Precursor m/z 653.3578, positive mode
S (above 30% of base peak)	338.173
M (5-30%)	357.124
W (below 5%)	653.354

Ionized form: [2M+Na]+. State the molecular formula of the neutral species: C19H25NO3. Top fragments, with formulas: 338.173 C19H25NNaO3+. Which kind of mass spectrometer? Bruker timsTOF Pro 2. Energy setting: 20/40/60 eV combined. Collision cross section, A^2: 269.0.
